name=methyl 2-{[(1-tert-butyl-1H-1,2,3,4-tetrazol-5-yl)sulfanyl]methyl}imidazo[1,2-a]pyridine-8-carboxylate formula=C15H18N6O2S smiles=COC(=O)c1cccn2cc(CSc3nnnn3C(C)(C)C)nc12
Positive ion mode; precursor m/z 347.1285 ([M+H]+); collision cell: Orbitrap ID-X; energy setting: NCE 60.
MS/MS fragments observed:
221.0378:19[C10H9N2O2S+] 207.0222:100[C9H7N2O2S+] 190.0735:15 189.0657:85[C10H9N2O2+] 176.0580:36[C9H8N2O2+] 163.0500:19[C8H7N2O2+] 162.0244:30[C8H6N2S+] 161.0166:38[C8H5N2S+] 136.0391:6 131.0602:19[C8H7N2+] 130.0524:34[C8H6N2+] 68.9792:17
